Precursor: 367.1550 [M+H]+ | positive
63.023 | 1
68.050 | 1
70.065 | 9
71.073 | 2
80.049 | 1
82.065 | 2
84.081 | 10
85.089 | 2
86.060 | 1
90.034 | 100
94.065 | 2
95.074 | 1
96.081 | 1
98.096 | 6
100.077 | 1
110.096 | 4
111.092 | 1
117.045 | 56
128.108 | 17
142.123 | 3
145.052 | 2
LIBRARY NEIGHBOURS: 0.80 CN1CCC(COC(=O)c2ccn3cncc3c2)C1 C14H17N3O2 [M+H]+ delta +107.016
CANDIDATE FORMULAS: C15H22N6O3S (+0.9 ppm), C16H27ClO7 (+8.7 ppm), C15H27O8P (+9.2 ppm); 91 CHNOPSFCl formulas within 10 ppm
FORMULA: C15H22N6O3S
PRECURSOR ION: C15H23N6O3S+
FRAGMENTS: 128.108 C7H14NO+, 110.096 C7H12N+, 98.096 C6H12N+, 84.081 C5H10N+, 70.065 C4H8N+
SMILES: CC1CN(CCNS(=O)(=O)c2cccc(-n3cnnn3)c2)CC(C)O1
INSTRUMENT: Bruker timsTOF Pro 2
COLLISION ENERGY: 60 eV
CCS: 183.9
